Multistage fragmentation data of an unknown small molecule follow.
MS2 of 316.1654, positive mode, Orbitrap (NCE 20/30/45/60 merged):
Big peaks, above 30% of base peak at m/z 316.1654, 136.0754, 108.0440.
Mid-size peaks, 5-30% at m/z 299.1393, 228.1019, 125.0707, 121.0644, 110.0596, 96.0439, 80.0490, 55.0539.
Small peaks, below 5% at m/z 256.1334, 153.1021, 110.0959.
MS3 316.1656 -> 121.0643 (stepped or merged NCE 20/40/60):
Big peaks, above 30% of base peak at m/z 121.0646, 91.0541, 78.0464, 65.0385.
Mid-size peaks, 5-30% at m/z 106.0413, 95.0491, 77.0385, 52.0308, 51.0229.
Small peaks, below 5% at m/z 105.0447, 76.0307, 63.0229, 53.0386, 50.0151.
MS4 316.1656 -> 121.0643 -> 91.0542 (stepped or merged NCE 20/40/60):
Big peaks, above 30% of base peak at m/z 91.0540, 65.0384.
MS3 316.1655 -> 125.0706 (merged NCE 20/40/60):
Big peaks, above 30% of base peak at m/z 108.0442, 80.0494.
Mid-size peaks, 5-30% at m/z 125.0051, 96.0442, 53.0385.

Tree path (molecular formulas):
C17H22N3O3+ -(C9H13N3O2)-> C8H9O+ -(CH2O)-> C7H7+
C17H22N3O3+ -(C11H13NO2)-> C6H9N2O+
Ion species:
[M+H]+
Give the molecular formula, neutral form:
C17H21N3O3
Substance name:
3-[(2-ETHOXYPYRIDIN-3-YL)METHYL]-1-[(3-METHOXYPHENYL)METHYL]UREA
Top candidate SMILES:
CCOc1ncccc1CNC(=O)NCc1cccc(OC)c1
